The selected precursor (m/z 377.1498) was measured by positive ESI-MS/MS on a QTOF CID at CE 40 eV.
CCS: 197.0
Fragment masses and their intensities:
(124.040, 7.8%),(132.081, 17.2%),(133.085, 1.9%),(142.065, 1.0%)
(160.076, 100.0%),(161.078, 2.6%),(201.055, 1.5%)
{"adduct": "[M+H]+", "neutral_mass": "376.1423", "precursor_ion": "C22H21N2O4+", "fragments": "160.076 C10H10NO+, 132.081 C9H10N+, 124.040 C6H6NO2+", "formula": "C22H20N2O4", "rdbe": "14", "groups": "amide, lactam, benzene ring, furan", "smiles": "CC(NC(=O)c1occc1COc1ccccc1)c1ccc2c(c1)CC(=O)N2"}
